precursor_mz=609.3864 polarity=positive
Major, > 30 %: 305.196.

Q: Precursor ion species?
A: [2M+H]+
Q: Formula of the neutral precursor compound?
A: C16H24N4O2
Q: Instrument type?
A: Bruker timsTOF Pro 2
Q: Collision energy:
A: 20 eV
Q: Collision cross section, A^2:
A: 247.7
